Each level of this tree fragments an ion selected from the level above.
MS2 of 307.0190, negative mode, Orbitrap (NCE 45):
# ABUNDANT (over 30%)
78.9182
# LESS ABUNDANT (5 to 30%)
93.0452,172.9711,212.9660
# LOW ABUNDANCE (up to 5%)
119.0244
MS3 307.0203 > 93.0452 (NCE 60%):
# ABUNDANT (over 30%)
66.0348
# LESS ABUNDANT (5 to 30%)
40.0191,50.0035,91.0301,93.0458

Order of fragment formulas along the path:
C12H12BrN4O- -(C7H7BrN2O)-> C5H5N2-
{"adduct": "[M-H]-", "formula": "C12H13BrN4O", "smiles": "Cc1nn(CC(=O)Nc2cccnc2)c(C)c1Br"}
